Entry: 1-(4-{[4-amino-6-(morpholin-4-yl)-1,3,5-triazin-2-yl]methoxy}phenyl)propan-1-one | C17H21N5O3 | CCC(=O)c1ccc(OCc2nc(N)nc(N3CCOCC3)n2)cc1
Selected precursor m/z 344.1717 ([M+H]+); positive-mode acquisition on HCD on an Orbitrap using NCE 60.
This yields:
58.0525,5 110.0586,6[C4H6N4+] 113.0708,5 125.0694,11[C4H7N5+] 138.0773,26[C5H8N5+] 138.0899,19[C6H10N4+] 139.0851,5[C5H9N5+] 150.0773,100[C6H8N5+] 151.0851,21[C6H9N5+] 152.0565,5[C5H6N5O+] 152.0929,12[C6H10N5+] 164.0930,57[C7H10N5+] 165.1009,20[C7H11N5+] 180.0878,6[C7H10N5O+] 194.1035,21[C8H12N5O+] 195.1114,81[C8H13N5O+].
